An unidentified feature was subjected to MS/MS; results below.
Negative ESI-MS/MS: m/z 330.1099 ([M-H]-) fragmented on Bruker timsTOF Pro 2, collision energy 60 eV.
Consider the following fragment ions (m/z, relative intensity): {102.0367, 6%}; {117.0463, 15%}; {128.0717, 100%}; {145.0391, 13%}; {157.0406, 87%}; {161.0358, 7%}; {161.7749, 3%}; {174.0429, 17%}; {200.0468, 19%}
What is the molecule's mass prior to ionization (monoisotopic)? 331.1168
Identify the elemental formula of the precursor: C16H16N3O5-
MS2 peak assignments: 200.0468 C10H6N3O2-, 161.0358 C8H5N2O2-, 157.0406 C9H5N2O-, 128.0717 C6H10NO2-, 117.0463 C7H5N2-
Ion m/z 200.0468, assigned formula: C10H6N3O2-
Anyone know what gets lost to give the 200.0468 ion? C6H10O3
Empirical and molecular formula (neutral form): C16H17N3O5
Ring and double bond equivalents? 10
Which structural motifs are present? carboxylic acid, amide, benzene ring, pyrrolidine, pyrimidine
Structure, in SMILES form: c12ccccc1c(=O)n(CC(=O)N1CCC(C)(C(=O)O)C1)c(=O)[nH]2
Best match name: 1-[2-(2,4-dioxo-1,2,3,4-tetrahydroquinazolin-3-yl)acetyl]-3-methylpyrrolidine-3-carboxylic acid
